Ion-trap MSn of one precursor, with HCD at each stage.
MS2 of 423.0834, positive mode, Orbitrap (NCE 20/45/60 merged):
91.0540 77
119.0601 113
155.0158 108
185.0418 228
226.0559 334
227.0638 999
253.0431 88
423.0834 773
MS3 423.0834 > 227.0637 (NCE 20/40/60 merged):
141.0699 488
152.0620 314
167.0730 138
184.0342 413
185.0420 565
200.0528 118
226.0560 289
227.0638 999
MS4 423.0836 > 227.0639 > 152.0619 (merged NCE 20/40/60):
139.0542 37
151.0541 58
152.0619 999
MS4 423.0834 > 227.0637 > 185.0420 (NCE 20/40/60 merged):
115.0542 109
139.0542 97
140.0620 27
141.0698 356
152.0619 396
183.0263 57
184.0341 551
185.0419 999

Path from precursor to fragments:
C22H19N2O3S2+ -(C9H8O3S)-> C13H11N2S+ -(CH2N2)-> C12H9S+
Q: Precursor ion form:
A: [M+H]+
Q: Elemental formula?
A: C22H18N2O3S2
Q: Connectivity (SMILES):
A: Cc1ccc(S(=O)(=O)CC(=O)Nc2nc(-c3ccc4ccccc4c3)cs2)cc1
